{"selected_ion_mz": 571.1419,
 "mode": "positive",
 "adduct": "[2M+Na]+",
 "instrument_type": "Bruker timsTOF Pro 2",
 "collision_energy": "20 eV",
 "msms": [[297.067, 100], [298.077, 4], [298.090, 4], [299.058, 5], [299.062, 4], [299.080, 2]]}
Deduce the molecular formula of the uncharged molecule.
C14H14N2O2S
Equivalents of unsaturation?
9
